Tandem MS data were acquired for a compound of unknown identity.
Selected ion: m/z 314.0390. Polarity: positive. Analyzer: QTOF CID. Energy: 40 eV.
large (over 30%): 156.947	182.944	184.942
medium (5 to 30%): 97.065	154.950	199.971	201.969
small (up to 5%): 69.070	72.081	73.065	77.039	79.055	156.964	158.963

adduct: [M+H]+
neutral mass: 313.0314
precursor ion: C13H17BrNO3+
fragments: 199.971 C7H7BrNO+, 182.944 C7H4BrO+, 156.964 C6H6Br+, 154.950 C6H4Br+, 97.065 C6H9O+
diagnostic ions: 77.039 = phenyl
formula: C13H16BrNO3
rdbe: 6
groups: carboxylic acid; amide; benzene ring; aryl bromide
smiles: Brc1ccccc1C(=O)NC(C)(CC)CC(=O)O
